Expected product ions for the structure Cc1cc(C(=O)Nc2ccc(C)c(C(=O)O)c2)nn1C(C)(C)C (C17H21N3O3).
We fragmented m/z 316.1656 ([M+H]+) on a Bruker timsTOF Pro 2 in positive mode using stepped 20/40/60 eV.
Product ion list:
m/z 106.066, Int. 14
m/z 109.040, Int. 100
m/z 134.061, Int. 56
m/z 165.103, Int. 4
m/z 242.093, Int. 11
m/z 260.103, Int. 41
CCS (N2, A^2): 182.5
